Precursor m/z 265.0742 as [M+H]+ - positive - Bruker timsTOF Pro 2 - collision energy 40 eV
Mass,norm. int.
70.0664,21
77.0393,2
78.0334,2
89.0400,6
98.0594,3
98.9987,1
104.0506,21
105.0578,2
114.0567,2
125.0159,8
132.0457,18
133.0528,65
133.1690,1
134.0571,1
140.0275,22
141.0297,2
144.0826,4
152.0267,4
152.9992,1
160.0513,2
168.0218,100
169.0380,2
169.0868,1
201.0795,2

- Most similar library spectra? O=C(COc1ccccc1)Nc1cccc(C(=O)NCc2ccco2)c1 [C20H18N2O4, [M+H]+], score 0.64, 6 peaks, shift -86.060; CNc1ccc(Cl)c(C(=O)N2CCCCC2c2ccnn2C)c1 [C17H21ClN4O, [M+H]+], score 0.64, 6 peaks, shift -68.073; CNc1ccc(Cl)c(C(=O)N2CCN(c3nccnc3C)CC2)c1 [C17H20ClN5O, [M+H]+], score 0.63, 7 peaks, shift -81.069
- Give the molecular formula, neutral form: C13H13ClN2O2
- Peak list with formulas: 168.0218 C8H7ClNO+, 140.0275 C7H7ClN+, 132.0457 C8H6NO+, 104.0506 C7H6N+, 70.0664 C4H8N+
- Groups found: imide; urea; benzene ring; pyrrolidine; aryl chloride
- SMILES: Cc1ccc(N2C(=O)C3CCCN3C2=O)cc1Cl
